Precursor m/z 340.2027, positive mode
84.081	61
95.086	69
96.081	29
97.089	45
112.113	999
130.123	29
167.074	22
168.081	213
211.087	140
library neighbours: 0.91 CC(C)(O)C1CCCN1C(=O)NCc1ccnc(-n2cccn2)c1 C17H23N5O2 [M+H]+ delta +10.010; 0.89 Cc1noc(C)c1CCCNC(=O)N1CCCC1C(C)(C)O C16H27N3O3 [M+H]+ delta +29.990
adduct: [M+H]+
neutral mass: 339.1947
formula: C20H25N3O2
groups: alcohol, urea, benzene ring, pyridine, pyrrolidine
smiles: CC(C)(O)C1CCCN1C(=O)NCc1cccc(-c2ccccn2)c1
instrument: Bruker timsTOF Pro 2
collision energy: 40 eV
ccs: 175.3
